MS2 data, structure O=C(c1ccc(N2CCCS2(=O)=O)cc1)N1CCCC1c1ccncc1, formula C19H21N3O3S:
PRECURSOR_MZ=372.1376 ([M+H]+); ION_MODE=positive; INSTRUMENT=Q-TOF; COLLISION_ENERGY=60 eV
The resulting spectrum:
high (over 30%) | 132.0452 [C8H6NO+]
mid (5 to 30%) | 78.0341 [C5H4N+] 104.0500 [C7H6N+] 160.0761 [C10H10NO+] 224.0381 [C10H10NO3S+]
low (up to 5%) | 77.0387 [C6H5+] 80.0498 [C5H6N+] 94.0656 [C6H8N+] 117.0579 [C8H7N+] 147.0919 [C9H11N2+]
Ion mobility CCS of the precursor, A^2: 177.5
